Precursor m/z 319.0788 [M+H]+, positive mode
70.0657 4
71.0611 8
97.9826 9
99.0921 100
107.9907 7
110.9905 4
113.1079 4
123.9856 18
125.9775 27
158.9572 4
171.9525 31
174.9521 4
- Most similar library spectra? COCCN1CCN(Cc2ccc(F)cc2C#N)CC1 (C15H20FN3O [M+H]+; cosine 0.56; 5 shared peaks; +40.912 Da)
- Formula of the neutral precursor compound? C12H18N2O4S2
- What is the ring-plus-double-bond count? 5
- Compound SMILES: COC(=O)c1sccc1S(=O)(=O)N1CCNC(C)C1C
- Instrument: Bruker timsTOF Pro 2
- Energy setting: 60 eV
- Collision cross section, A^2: 168.9
